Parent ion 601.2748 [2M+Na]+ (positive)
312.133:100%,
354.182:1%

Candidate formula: C15H19N3O3. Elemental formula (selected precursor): C30H38N6NaO6+. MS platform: Bruker timsTOF Pro 2. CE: 40 eV. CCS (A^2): 236.2.
